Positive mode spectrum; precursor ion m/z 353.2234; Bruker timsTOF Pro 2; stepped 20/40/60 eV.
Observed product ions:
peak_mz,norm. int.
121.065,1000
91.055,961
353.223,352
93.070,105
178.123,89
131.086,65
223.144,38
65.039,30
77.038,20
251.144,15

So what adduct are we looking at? [M+H]+
Q: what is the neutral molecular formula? C22H28N2O2
Structural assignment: COc1ccccc1CN(C)C(C)C(=O)NC1CCCc2ccccc21
